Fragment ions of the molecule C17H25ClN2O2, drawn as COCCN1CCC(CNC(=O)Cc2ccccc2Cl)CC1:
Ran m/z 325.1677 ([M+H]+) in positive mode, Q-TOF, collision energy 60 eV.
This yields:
125.0157 <100>  98.0966 <20>  156.1387 <18>
89.0387 <9>  124.1123 <7>  82.0654 <4>
96.0806 <4>  79.0544 <4>  98.9998 <4>
81.0697 <3>  94.0655 <3>
Collision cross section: 173.9
